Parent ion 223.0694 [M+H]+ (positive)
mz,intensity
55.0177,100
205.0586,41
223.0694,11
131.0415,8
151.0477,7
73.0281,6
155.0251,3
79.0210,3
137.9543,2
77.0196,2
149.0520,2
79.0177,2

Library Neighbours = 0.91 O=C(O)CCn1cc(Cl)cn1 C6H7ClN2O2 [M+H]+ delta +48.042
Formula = C8H9F3N2O2
Fragments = 205.0586 C8H8F3N2O+, 151.0477 C5H6F3N2+, 131.0415 C5H5F2N2+, 73.0281 C3H5O2+, 55.0177 C3H3O+
Neutral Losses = H2O (water) to 205.0586
Smiles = Cc1cc(C(F)(F)F)nn1CCC(=O)O
Instrument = Orbitrap ID-X, MSn scans merged into one pseudo-MS2
Collision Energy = NCE 20/30/40/60 merged
